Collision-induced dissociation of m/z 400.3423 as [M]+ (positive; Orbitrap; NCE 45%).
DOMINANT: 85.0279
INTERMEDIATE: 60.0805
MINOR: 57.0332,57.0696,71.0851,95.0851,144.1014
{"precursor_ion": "C23H46NO4+", "fragments": "85.0279 C4H5O2+; 60.0805 C3H10N+", "diagnostic_ions": "85.0279 = acylcarnitine marker, 60.0805 = protonated trimethylamine, 57.0696 = butyl cation", "formula": "C23H46NO4+", "class": "Fatty acid esters", "np_class": "Fatty acids > Fatty esters > Fatty acyl carnitines", "groups": "carboxylic acid; ester; quaternary ammonium; long alkyl chain", "name": "Palmitoylcarnitine", "smiles": "CCCCCCCCCCCCCCCC(=O)OC(CC(=O)O)C[N+](C)(C)C"}
